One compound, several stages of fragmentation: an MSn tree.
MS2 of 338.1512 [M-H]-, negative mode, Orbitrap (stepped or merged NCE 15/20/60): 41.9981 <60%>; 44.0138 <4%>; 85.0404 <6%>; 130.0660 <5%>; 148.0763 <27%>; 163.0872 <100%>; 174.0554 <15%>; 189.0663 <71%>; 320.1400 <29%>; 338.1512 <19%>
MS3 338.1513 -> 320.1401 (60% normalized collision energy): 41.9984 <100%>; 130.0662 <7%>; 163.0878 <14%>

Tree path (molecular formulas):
C19H20N3O3- -(H2O)-> C19H18N3O2-
formula: C19H21N3O3
smiles: O=C(NCCNC(=O)c1ccccc1)NC1c2ccccc2CC1O
